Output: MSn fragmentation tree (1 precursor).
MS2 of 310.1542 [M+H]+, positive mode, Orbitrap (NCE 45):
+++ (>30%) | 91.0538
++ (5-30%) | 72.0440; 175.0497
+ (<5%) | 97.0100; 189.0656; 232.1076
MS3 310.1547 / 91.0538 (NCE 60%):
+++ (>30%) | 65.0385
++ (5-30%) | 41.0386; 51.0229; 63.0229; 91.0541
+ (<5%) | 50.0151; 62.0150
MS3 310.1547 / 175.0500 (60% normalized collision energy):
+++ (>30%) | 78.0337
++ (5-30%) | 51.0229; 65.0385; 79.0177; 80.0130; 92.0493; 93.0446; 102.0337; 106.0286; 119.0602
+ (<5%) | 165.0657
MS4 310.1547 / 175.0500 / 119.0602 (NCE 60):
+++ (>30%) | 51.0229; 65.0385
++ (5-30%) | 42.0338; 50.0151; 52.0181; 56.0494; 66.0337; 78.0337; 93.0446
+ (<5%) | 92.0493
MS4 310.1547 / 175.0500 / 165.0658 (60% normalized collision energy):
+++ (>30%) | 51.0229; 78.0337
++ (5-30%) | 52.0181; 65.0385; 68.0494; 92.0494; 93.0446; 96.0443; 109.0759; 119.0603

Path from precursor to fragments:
C18H20N3O2+, minus C11H13N3O2 gives C7H7+
C18H20N3O2+, minus C9H13N gives C9H7N2O2+, minus C2O2 gives C7H7N2+
FORMULA	C18H19N3O2
SMILES	Cc1nc2c(O)cc(C(=O)N(C)C)cc2n1Cc1ccccc1
